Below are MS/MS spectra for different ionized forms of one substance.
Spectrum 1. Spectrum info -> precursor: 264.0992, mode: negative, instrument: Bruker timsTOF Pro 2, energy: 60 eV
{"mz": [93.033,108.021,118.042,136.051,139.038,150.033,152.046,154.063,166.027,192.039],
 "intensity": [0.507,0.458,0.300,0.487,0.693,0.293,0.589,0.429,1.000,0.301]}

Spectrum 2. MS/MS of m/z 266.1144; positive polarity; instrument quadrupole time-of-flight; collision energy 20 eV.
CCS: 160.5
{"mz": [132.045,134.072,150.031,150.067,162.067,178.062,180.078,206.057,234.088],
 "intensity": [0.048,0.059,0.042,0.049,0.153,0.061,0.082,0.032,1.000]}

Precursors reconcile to 265.1065 from 264.0992 as [M-H]-; 265.1071 from 266.1144 as [M+H]+.
Based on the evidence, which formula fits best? C12H15N3O4
Fragmentation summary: from the [M+H]+ precursor, 234.088 C11H12N3O3+; 180.078 C8H10N3O2+; 178.062 C8H8N3O2+; 162.067 C8H8N3O+; 134.072 C7H8N3+
Q: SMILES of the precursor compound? C#CCOCCC(=O)Nc1cc(C(=O)OC)nn1C
